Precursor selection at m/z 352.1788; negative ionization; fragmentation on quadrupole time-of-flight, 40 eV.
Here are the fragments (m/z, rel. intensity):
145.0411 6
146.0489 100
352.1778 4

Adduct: [M-H]-
Fragments: 145.0411 C8H5N2O-
Formula: C19H23N5O2
Groups: lactam, benzene ring, pyrazole
Smiles: c12cc(C)ccc1oc(NCC1CCC(=O)N(C)C1c1cnn(C)c1)n2
Name: (5R,6S)-1-methyl-5-{[(5-methyl-1,3-benzoxazol-2-yl)amino]methyl}-6-(1-methyl-1H-pyrazol-4-yl)piperidin-2-one
